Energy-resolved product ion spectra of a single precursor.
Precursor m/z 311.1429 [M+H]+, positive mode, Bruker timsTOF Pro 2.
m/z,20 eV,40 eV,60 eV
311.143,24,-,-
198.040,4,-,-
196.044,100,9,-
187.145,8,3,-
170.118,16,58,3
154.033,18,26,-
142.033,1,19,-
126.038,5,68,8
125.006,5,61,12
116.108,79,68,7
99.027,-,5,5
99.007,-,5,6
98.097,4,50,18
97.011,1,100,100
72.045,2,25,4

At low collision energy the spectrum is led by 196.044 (C9H10NO2S+); at high energy, 97.011 (C5H5S+) takes over.
{"fragments": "196.044 C9H10NO2S+; 170.118 C9H16NO2+; 154.033 C7H8NOS+; 142.033 C6H8NOS+; 126.038 C6H8NS+; 125.006 C6H5OS+; 116.108 C6H14NO+; 98.097 C6H12N+", "formula": "C15H22N2O3S", "smiles": "CC1CN(C(=O)CCNC(=O)Cc2cccs2)CC(C)O1", "name": "N-[3-(2,6-dimethylmorpholin-4-yl)-3-oxopropyl]-2-(thiophen-2-yl)acetamide"}
